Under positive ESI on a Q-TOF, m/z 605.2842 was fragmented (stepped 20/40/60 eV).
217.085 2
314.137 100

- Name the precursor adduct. [2M+Na]+
- What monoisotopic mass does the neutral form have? 291.1471
- What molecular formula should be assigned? C16H21NO4
- functional_groups: carboxylic acid; amide; benzene ring; pyrrolidine
- Give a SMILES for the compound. CC(C)Oc1ccccc1CC(=O)N1CCCC1C(=O)O
